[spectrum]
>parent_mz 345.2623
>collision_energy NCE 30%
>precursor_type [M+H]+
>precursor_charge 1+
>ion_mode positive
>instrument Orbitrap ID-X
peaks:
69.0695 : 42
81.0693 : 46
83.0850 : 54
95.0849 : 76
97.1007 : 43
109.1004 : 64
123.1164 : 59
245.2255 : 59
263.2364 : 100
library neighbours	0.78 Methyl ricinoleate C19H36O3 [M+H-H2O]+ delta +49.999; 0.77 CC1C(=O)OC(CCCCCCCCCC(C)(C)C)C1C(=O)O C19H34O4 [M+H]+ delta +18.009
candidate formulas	C13H29FN10 (-3.0 ppm), C19H36O5 (-3.6 ppm), C15H32N6O3 (+4.2 ppm); 6 CHNOPSFCl formulas within 5 ppm
formula	C19H36O5
fragments	263.2364 C18H31O+, 109.1004 C8H13+, 95.0849 C7H11+
class	Fatty Acyls / Fatty acids and conjugates
smiles	CC(C)(CCCCCC(O)CCCCCC(C)(C)C(=O)O)C(=O)O
name	bempedoic acid
